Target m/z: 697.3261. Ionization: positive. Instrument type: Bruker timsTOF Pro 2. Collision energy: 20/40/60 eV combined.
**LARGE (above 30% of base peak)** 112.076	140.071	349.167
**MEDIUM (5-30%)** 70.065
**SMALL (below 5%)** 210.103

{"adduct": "[2M+H]+", "neutral_mass": "348.1586", "formula": "C20H20N4O2", "fragments": "349.167 C20H21N4O2+; 140.071 C7H10NO2+; 112.076 C6H10NO+", "smiles": "CC(=O)N1CCCC1C(=O)Nc1ccc(-n2ncc3ccccc32)cc1"}
